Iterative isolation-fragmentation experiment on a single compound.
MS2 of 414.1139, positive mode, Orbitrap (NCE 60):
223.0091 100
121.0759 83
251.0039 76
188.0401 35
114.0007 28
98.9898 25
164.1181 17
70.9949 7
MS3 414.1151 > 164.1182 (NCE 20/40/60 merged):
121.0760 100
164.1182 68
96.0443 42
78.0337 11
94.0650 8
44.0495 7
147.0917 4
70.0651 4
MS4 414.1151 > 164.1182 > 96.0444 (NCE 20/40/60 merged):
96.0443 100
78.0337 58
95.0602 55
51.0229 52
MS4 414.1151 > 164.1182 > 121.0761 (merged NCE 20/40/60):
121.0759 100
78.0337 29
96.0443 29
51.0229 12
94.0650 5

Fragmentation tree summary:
C20H21ClN5OS+ -(C11H7ClN2OS)-> C9H14N3+ -(C2H5N)-> C7H9N2+
Q: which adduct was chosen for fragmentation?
[M+H]+
From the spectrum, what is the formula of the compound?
C20H20ClN5OS
Compound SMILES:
O=C(Cc1csc(Nc2cccc(Cl)c2)n1)N1CCN(c2ccccn2)CC1
